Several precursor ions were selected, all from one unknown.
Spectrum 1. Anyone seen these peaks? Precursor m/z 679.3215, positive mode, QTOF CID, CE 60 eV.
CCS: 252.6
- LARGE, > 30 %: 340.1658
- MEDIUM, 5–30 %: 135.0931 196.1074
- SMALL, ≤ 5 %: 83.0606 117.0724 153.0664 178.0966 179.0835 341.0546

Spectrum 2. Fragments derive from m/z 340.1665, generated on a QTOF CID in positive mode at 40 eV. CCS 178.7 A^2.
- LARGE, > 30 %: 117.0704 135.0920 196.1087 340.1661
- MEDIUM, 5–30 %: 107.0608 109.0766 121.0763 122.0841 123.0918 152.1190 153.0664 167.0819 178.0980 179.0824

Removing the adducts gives 339.1571 from 679.3215 as [2M+H]+, 339.1592 from 340.1665 as [M+H]+.
Neutral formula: C19H21N3O3. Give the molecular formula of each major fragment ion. from the [M+H]+ precursor, 196.1087 C9H14N3O2+, 153.0664 C7H9N2O2+, 135.0920 C8H11N2+, 122.0841 C7H10N2+, 117.0704 C9H9+. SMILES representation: Cn1cncc1C1CN(C(=O)C2CCc3ccccc32)CC1C(=O)O.
